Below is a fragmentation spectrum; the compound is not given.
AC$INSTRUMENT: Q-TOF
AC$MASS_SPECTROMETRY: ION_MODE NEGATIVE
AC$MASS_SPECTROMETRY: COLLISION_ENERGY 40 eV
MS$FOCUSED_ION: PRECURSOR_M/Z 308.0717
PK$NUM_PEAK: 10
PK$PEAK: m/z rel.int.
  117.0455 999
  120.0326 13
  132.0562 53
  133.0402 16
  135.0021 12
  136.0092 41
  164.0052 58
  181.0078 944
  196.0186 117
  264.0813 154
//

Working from [M-H]-: M = 308.0717 + 1.0073 = 309.0790 Da.
Accurate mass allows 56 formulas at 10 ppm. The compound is C13H15N3O4S (+2.1 ppm, 8 rings plus double bonds).
Which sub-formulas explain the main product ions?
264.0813 C12H14N3O2S-, loss of carbon dioxide (CO2)
196.0186 C7H6N3O2S-, loss of C6H8O2
181.0078 C7H5N2O2S-, loss of C6H9NO2
164.0052 C7H4N2OS-, loss of C6H10NO3
136.0092 C3H6NO3S-, loss of C10H8N2O
117.0455 C7H5N2-, loss of C6H9NO4S
Possible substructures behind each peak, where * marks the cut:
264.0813 *C1CN(S(=O)(=O)c2cnc(C)c(C#N)c2)CC1C
196.0186 *N(*)S(=O)(=O)c1cnc(C)c(C#N)c1
181.0078 *S(=O)(=O)c1cnc(C)c(C#N)c1
117.0455 *c1cnc(C)c(C#N)c1
What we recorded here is rac-(3R,4R)-1-[(5-cyano-6-methylpyridin-3-yl)sulfonyl]-4-methylpyrrolidine-3-carboxylic acid, with formula C13H15N3O4S and SMILES Cc1ncc(S(=O)(=O)N2CC(C)C(C(=O)O)C2)cc1C#N.
